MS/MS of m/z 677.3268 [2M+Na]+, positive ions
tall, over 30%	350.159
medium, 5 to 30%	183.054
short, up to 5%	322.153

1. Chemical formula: C17H21N5O2
2. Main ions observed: 350.159 C17H21N5NaO2+
3. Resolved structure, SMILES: CC1(C2CC2)COCCN1C(=O)c1cn(Cc2ccccn2)nn1
4. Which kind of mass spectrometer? Bruker timsTOF Pro 2
5. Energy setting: 40 eV
6. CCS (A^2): 271.9
